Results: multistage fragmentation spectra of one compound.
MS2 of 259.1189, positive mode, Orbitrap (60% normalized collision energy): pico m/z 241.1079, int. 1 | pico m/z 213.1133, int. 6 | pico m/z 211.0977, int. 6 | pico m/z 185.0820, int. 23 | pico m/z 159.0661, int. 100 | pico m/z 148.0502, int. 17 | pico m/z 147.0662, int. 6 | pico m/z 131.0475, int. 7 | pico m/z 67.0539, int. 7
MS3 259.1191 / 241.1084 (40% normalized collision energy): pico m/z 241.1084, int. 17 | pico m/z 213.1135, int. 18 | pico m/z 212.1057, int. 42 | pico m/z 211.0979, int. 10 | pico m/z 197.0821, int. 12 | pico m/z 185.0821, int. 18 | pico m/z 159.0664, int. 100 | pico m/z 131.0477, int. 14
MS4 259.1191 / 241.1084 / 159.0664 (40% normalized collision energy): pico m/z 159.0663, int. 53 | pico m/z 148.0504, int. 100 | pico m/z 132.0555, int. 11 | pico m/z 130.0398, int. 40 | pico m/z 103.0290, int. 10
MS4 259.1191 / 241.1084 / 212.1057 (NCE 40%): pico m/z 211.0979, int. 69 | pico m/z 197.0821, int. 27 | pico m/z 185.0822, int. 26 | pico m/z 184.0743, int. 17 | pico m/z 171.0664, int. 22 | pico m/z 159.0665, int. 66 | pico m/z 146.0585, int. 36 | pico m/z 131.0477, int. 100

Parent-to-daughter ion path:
C13H15N4O2+, minus H2O gives C13H13N4O+, minus C5H6O gives C8H7N4+
C13H15N4O2+, minus H2O gives C13H13N4O+, minus CHO gives C12H12N4+
How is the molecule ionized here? [M+H]+. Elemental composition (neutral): C13H14N4O2. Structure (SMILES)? n1ccnc2nc(N3CCC(C(=O)O)CC3)ccc12.
